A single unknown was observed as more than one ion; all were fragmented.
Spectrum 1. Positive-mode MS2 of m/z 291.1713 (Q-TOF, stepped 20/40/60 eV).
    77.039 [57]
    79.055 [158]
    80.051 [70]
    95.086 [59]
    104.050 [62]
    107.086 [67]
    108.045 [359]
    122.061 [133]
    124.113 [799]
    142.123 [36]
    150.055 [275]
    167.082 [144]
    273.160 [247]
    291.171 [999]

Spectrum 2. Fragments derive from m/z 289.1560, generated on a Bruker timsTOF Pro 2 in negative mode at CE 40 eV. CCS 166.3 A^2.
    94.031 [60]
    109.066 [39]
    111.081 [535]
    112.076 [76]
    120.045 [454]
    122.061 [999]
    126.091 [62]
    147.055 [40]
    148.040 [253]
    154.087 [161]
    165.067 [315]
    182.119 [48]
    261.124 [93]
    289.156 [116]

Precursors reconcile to 290.1640 from 291.1713 as [M+H]+, 290.1633 from 289.1560 as [M-H]-.
{"formula": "C16H22N2O3", "fragments": "from the [M-H]- precursor, 165.067 C8H9N2O2-, 148.040 C8H6NO2-, 122.061 C7H8NO-, 120.045 C7H6NO-, 111.081 C7H11O-", "smiles": "O=C(CCc1ccc(=O)[nH]c1)N1CCC(O)C12CCCC2"}
